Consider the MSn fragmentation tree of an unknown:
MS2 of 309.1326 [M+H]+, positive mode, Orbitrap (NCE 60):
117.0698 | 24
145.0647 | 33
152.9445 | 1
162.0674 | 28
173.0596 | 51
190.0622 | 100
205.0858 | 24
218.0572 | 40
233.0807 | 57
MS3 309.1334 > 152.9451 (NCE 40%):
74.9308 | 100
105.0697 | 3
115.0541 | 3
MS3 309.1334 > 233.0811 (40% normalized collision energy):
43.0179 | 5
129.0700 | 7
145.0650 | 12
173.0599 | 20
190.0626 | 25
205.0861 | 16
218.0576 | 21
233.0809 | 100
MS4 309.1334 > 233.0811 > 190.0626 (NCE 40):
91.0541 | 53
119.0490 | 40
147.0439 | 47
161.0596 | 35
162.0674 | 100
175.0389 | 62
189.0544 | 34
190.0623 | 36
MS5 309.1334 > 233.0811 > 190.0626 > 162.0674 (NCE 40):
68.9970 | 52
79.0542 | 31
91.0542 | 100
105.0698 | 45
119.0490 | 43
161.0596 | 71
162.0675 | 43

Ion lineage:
C16H21O6+ -(C3H8O2)-> C13H13O4+ -(C2H3O)-> C11H10O3+ -(CO)-> C10H10O2+
1. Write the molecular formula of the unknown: C16H20O6
2. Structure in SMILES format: COCCOCCc1c(C)c2cc(OC)c(O)cc2oc1=O
